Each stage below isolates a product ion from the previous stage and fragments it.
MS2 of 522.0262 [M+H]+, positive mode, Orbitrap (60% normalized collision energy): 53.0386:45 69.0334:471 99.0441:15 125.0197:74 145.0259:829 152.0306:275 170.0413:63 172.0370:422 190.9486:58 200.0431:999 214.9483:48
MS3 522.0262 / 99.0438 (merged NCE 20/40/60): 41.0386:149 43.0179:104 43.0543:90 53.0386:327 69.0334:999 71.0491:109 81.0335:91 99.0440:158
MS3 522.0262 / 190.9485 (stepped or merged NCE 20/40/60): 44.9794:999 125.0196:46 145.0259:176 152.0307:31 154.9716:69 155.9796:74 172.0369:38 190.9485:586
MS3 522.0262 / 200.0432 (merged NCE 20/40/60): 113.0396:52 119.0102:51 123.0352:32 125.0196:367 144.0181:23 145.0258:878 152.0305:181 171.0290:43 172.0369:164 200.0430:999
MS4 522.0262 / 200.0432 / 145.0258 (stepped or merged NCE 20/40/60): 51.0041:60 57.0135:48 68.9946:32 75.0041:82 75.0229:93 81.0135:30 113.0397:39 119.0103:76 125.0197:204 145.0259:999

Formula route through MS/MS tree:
C20H17Cl2F3N3O4S+, minus C15H10Cl2F3N3O2S gives C5H7O2+
C20H17Cl2F3N3O4S+, minus C13H12F3N3O4 gives C7H5Cl2S+
Question: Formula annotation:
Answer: C20H16Cl2F3N3O4S
Question: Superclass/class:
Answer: Organoheterocyclic compounds > Azoles > Triazoles
Question: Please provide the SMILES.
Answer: OCC1OC(Sc2ccc(Cl)c(Cl)c2)C(O)C(n2cc(-c3cc(F)c(F)c(F)c3)nn2)C1O
